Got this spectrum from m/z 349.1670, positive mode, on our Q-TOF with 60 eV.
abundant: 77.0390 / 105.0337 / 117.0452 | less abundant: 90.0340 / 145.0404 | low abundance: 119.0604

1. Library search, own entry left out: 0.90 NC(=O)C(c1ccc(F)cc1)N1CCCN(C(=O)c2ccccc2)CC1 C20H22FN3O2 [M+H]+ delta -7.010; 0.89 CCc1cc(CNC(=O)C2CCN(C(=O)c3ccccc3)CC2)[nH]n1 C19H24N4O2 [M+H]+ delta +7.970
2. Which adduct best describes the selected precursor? [M+H]+
3. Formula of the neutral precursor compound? C20H20N4O2
4. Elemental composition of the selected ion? C20H21N4O2+
5. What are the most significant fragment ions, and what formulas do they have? 145.0404 C8H5N2O+; 117.0452 C7H5N2+; 105.0337 C7H5O+; 90.0340 C6H4N+; 77.0390 C6H5+
6. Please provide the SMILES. O=C(NC1CCN(C(=O)c2ccccc2)CC1)c1cc2cccn2cn1
